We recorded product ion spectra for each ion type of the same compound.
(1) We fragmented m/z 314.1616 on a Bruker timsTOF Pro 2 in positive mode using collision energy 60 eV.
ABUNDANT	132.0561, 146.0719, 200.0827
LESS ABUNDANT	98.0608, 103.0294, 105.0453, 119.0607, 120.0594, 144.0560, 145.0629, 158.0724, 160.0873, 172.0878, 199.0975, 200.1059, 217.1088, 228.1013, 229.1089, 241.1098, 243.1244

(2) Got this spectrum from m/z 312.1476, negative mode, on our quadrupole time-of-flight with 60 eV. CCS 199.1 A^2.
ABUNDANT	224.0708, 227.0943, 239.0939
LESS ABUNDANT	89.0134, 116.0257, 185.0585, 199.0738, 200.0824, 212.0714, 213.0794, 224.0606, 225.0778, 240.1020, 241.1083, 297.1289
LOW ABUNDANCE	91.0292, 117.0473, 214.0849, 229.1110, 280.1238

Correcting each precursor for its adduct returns 313.1543 from 314.1616 as [M+H]+; 313.1549 from 312.1476 as [M-H]-.
Formula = C16H19N5O2
Fragments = from the [M+H]+ precursor, 229.1089 C12H13N4O+, 200.0827 C11H10N3O+, 160.0873 C9H10N3+, 146.0719 C8H8N3+, 132.0561 C7H6N3+
Smiles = CCc1cc(=O)[nH]c(-c2ccc(N3CCN(C)C(=O)C3)nc2)n1
